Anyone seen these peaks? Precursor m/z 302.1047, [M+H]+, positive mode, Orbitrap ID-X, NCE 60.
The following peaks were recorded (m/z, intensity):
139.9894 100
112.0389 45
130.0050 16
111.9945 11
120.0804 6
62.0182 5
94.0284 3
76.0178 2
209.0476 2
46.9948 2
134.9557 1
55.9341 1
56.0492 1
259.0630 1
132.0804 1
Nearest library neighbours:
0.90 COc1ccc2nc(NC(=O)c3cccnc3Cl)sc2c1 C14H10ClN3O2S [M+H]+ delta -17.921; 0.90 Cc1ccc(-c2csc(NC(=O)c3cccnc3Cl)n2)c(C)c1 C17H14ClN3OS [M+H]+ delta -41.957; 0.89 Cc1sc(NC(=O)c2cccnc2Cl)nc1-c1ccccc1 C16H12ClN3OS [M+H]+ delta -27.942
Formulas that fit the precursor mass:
C14H12FN5O2 (-0.3 ppm), C8H20ClN5O3S (-0.4 ppm), C11H21F2NO2S2 (-2.5 ppm), C16H16ClN3O (-2.5 ppm); 18 CHNOPSFCl formulas within 5 ppm
So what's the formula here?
C16H16ClN3O
Fragment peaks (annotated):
139.9894 C6H3ClNO+; 120.0804 C8H10N+; 111.9945 C5H3ClN+
Record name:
1-(2-CHLORONICOTINOYL)-4-PHENYLPIPERAZINE
Connectivity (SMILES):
C(=O)(c1cccnc1Cl)N1CCN(c2ccccc2)CC1
